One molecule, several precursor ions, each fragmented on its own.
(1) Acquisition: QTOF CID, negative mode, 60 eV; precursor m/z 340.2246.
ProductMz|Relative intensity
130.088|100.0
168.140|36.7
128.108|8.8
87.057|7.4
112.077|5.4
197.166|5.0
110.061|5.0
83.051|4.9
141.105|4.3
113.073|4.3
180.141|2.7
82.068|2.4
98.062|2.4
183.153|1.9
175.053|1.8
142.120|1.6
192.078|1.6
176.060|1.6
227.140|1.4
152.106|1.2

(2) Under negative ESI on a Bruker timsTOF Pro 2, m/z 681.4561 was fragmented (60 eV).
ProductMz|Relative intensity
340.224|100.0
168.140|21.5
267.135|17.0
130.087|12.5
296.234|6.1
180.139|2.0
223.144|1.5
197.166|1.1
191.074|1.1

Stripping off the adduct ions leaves 341.2319 from 340.2246 as [M-H]-; 341.2317 from 681.4561 as [2M-H]-.
Composition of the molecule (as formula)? C17H31N3O4. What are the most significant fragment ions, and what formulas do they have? from the [M-H]- precursor, 168.140 C10H18NO-, 130.088 C6H12NO2-, 128.108 C7H14NO-, 112.077 C6H10NO-, 87.057 C3H7N2O-. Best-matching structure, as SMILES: OC(=O)C(NC(=O)C1CCCN(C(=O)N(CC)CC)C1)C(C)(C)C.
